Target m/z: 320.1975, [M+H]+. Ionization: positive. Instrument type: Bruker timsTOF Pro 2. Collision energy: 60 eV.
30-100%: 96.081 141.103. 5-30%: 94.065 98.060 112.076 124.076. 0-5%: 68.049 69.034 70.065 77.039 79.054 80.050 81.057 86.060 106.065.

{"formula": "C17H25N3O3", "smiles": "COc1ccc(CCNC(=O)C(C)N2CCC(C(N)=O)C2)cc1", "name": "1-(1-{[2-(4-methoxyphenyl)ethyl]carbamoyl}ethyl)pyrrolidine-3-carboxamide"}
